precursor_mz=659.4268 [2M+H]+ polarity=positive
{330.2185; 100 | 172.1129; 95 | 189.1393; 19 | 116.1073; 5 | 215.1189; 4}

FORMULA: C19H27N3O2
SMILES: CCc1cccc2c(CCNC(=O)NC3CCC(O)CC3)c[nH]c12
INSTRUMENT: Bruker timsTOF Pro 2
COLLISION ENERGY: 20/40/60 eV combined
CCS: 261.5
